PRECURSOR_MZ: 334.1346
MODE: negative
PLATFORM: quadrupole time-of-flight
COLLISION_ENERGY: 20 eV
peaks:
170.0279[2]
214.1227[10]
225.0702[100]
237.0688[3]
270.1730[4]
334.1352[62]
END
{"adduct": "[M-H]-", "candidate_formulas": "C13H15F2N9 (+0.1 ppm), C15H18F5N3 (-0.6 ppm), C15H21N5O2S (+0.8 ppm), C11H24ClF2N3O4 (-1.4 ppm), C17H22ClN3O2 (+5.4 ppm); 47 CHNOPSFCl formulas within 10 ppm", "formula": "C15H21N5O2S", "fragments": "237.0688 C11H13N2O2S-, 225.0702 C10H13N2O2S-", "smiles": "CCc1nc(CNc2cccc(S(=O)(=O)NC3CC3)c2C)n[nH]1"}
